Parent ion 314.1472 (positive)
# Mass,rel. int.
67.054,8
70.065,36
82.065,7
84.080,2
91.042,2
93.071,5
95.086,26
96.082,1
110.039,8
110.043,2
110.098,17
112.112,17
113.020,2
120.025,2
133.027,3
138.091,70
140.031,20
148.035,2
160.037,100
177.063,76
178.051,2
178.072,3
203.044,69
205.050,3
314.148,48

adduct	[M+H]+
neutral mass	313.1402
candidate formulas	C15H18F3N3O (-0.9 ppm), C13H23F3NO2P (-6.2 ppm), C15H21F2N3S (-8.0 ppm); 34 CHNOPSFCl formulas within 10 ppm
formula	C15H18F3N3O
fragments	203.044 C8H6F3N2O+, 177.063 C7H8F3N2+, 160.037 C7H5F3N+, 138.091 C8H12NO+, 70.065 C4H8N+
smiles	O=C(NCc1cccc(C(F)(F)F)n1)NCC1CC1C1CC1
name	rac-3-{[(1R,2S)-[1,1'-bi(cyclopropane)]-2-yl]methyl}-1-{[6-(trifluoromethyl)pyridin-2-yl]methyl}urea
instrument	Bruker timsTOF Pro 2
collision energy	20/40/60 eV combined
ccs	166.0
